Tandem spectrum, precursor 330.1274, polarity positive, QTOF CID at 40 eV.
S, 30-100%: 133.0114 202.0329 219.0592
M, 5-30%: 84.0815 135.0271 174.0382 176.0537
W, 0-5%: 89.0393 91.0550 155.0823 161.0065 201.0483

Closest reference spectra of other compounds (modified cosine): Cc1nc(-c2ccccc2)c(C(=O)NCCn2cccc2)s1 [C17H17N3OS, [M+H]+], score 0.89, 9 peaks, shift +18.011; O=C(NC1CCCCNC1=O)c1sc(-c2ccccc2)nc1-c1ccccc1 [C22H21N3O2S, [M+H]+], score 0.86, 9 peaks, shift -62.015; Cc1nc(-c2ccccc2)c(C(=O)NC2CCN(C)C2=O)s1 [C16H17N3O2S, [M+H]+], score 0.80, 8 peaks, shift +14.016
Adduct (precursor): [M+H]+
Formula: C17H19N3O2S
Connectivity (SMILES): Cc1nc(-c2ccccc2)c(C(=O)NC2CCCCNC2=O)s1
